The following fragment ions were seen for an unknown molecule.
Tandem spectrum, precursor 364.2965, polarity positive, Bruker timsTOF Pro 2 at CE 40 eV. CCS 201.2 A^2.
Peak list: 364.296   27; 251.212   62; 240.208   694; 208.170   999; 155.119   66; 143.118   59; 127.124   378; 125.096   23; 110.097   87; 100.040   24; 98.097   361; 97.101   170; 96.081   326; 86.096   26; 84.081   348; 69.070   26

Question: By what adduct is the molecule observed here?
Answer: [M+H]+
Question: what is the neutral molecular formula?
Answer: C21H37N3O2
Question: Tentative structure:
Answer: C(C(=O)N1CC(C)C(CNCC(=O)NCC2CCC2)C1)C1CCCCC1
